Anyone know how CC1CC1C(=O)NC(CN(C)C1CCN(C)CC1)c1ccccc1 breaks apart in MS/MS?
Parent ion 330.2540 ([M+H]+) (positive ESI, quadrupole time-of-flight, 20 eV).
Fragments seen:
strong (>30%): 98.0965 [C6H12N+] 114.0916 [C6H12NO+] 330.2541 [C20H32N3O+]
medium (5-30%): 129.1388 [C7H17N2+] 202.1232 [C13H16NO+]
weak (<5%): 82.0651 [C5H8N+]
CCS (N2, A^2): 189.1
